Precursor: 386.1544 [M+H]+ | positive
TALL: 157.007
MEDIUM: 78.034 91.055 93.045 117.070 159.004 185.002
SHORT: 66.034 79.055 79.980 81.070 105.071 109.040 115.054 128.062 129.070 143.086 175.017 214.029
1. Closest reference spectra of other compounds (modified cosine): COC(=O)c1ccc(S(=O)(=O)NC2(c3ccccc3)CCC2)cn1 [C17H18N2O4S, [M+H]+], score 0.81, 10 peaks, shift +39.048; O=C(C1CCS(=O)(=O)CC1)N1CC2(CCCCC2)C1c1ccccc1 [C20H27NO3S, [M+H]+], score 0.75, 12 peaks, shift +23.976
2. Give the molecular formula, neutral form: C20H23N3O3S
3. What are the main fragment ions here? 157.007 C5H5N2O2S+, 117.070 C9H9+, 78.034 C5H4N+
4. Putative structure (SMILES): NS(=O)(=O)c1ccc(C(=O)N2CC3(CCCCC3)C2c2ccccc2)nc1
5. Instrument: Bruker timsTOF Pro 2
6. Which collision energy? 60 eV
7. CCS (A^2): 196.6
